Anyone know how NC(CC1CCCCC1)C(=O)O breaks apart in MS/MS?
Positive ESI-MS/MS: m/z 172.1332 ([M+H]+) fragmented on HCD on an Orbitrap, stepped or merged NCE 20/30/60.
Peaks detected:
44.049(99) / 55.054(440) / 67.054(29) / 83.085(139) / 109.101(46) /
126.128(1000) / 172.133(101)
